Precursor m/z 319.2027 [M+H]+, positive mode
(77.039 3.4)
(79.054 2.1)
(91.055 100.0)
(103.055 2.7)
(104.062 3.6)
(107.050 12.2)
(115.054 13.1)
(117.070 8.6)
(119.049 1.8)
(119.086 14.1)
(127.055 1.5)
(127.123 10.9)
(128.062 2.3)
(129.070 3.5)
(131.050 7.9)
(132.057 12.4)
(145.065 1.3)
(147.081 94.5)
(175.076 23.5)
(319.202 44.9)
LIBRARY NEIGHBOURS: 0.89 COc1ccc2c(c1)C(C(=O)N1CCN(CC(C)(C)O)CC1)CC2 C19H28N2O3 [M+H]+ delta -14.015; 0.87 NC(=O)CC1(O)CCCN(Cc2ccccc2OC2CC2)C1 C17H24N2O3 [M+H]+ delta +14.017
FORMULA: C18H26N2O3
PRECURSOR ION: C18H27N2O3+
FRAGMENTS: 175.076 C11H11O2+, 147.081 C10H11O+, 132.057 C9H8O+, 127.123 C7H15N2+, 119.086 C9H11+, 115.054 C9H7+, 107.050 C7H7O+, 91.055 C7H7+
RDBE: 7
NAME: 1-{4-[1-(2-methoxyphenyl)cyclopropanecarbonyl]piperazin-1-yl}propan-2-ol
SMILES: COc1ccccc1C1(C(=O)N2CCN(CC(C)O)CC2)CC1
INSTRUMENT: Bruker timsTOF Pro 2
COLLISION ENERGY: stepped 20/40/60 eV
CCS: 175.8
